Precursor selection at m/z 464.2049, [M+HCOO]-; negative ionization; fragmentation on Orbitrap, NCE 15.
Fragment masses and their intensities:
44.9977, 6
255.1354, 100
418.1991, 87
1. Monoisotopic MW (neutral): 419.2070
2. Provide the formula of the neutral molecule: C22H25N7O2
3. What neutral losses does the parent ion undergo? CH2O2 (formic acid from the adduct) to 418.1991
4. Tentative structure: CCOc1ccccc1NC(=O)N1CCN(c2ccc(Nc3cccnc3)nn2)CC1
